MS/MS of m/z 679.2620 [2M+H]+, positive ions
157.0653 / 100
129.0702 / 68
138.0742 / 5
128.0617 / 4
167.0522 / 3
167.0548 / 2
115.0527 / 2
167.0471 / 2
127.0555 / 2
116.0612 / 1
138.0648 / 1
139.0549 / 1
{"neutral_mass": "339.1271", "formula": "C20H18FNO3", "fragments": "157.0653 C11H9O+; 129.0702 C10H9+; 128.0617 C10H8+", "rdbe": "12", "smiles": "c1c(C(NC(=O)C2C3Cc4ccccc4C32)C(=O)O)ccc(F)c1C", "instrument": "Bruker timsTOF Pro 2", "collision_energy": "60 eV", "ccs": "262.8"}
